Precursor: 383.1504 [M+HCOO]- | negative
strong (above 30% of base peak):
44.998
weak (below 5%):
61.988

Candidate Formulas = C14H22N6O2S (-0.9 ppm), C13H23F5O4 (+1.6 ppm), C12H16F2N10 (-1.6 ppm), C19H27FS2 (-4.8 ppm); 23 CHNOPSFCl formulas within 5 ppm
Formula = C14H22N6O2S
Precursor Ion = C15H23N6O4S-
Smiles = CCCS(=O)(=O)N1CCN(c2ccc3nnc(CC)n3n2)CC1
Instrument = Orbitrap ID-X
Collision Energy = NCE 15%
